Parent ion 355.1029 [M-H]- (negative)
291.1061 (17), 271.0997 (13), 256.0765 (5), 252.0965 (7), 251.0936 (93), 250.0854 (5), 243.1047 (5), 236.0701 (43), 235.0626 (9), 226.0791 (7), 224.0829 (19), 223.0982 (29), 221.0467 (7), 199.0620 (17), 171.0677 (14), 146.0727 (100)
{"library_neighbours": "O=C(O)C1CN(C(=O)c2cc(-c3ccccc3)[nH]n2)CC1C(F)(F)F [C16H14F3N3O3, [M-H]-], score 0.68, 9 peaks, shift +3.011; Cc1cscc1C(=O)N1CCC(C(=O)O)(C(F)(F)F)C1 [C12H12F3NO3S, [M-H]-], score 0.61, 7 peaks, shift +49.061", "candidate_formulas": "C15H15F3N4O3 (+1.5 ppm), C16H22FN2O2PS (-6.1 ppm), C11H11F3N10O (+9.1 ppm); 105 CHNOPSFCl formulas within 10 ppm", "formula": "C15H15F3N4O3", "fragments": "291.1061 C14H13F2N4O-, 251.0936 C14H11N4O-, 224.0829 C13H10N3O-, 223.0982 C13H11N4-, 146.0727 C8H8N3-", "smiles": "Cc1cc2ncc(C(=O)N3CCC(C(=O)O)(C(F)(F)F)C3)c(C)n2n1", "instrument": "Bruker timsTOF Pro 2", "collision_energy": "40 eV", "ccs": "179.2"}
